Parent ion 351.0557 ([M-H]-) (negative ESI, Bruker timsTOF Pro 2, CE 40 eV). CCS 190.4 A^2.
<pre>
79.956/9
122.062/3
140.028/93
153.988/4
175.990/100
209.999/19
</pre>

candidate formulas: C16H14ClFN2O4 (+1.0 ppm), C8H18ClFN4O6S (+2.9 ppm), C12H24Cl2FO2PS (+9.7 ppm); 138 CHNOPSFCl formulas within 10 ppm
formula: C16H14ClFN2O4
smiles: c1(C(=O)N2CCC(C)(C(=O)O)C2)cc(-c2cccc(Cl)c2F)no1
